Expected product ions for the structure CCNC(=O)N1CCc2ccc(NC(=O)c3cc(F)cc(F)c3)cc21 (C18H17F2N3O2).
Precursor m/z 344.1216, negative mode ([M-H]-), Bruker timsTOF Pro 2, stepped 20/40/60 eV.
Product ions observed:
73.009:6 93.015:26 113.021:31 157.041:14 159.057:42 273.085:88 344.122:100
Ion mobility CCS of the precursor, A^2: 182.6
